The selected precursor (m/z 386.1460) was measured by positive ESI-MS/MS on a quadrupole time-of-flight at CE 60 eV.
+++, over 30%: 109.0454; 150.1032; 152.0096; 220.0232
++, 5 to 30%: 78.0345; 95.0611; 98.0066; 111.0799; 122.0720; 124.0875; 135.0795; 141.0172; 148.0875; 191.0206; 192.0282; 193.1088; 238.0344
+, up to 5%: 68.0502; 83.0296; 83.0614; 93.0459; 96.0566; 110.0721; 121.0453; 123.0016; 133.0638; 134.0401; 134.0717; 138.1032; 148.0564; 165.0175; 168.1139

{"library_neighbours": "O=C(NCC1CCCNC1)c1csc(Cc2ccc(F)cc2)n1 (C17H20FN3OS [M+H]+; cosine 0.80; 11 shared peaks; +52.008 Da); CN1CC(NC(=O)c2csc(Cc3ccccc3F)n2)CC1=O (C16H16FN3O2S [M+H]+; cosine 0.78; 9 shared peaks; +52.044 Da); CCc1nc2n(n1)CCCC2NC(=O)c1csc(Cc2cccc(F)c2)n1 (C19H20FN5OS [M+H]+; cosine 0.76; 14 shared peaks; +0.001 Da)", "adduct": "[M+H]+", "formula": "C19H20FN5OS", "fragments": "220.0232 C11H7FNOS+, 193.1088 C9H13N4O+, 192.0282 C10H7FNS+, 148.0875 C8H10N3+, 109.0454 C7H6F+", "diagnostic_ions": "109.0454 = fluorobenzyl", "smiles": "CCc1nc2n(n1)CC(NC(=O)c1csc(Cc3ccc(F)cc3)n1)CC2"}
